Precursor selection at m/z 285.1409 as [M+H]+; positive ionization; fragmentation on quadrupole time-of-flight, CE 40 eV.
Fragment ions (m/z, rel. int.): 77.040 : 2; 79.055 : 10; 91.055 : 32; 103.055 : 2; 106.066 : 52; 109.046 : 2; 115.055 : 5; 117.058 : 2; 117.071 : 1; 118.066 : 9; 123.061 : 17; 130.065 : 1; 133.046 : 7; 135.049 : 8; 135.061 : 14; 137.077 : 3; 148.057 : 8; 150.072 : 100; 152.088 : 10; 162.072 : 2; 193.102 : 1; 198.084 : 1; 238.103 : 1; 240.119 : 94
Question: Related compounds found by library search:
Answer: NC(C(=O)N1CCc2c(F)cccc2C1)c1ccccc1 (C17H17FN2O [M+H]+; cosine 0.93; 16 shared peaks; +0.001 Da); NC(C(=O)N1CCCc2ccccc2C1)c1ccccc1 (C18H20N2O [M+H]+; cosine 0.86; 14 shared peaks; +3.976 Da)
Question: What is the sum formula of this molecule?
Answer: C17H17FN2O
Question: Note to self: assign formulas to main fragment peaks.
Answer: 240.119 C16H15FN+, 152.088 C9H11FN+, 150.072 C9H9FN+, 148.057 C9H7FN+, 135.061 C9H8F+, 135.049 C8H6FN+, 133.046 C9H6F+, 123.061 C8H8F+
Question: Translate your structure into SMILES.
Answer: NC(C(=O)N1CCc2ccc(F)cc2C1)c1ccccc1
